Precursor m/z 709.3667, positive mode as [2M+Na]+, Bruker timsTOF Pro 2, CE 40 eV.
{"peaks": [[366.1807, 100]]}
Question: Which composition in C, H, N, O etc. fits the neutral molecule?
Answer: C19H25N3O3
